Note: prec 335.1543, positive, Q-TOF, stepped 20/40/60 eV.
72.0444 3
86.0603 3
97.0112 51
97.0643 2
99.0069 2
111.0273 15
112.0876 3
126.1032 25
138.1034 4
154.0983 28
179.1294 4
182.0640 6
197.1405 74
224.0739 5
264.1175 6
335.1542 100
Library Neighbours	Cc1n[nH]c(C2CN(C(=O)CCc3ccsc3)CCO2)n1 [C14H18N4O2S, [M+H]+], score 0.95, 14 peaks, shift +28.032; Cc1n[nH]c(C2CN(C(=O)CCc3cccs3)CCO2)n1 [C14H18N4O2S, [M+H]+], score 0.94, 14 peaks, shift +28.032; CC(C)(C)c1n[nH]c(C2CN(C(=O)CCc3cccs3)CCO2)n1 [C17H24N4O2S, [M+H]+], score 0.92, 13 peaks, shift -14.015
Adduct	[M+H]+
Formula	C16H22N4O2S
Smiles	CCCc1n[nH]c(C2CN(C(=O)CCc3ccsc3)CCO2)n1
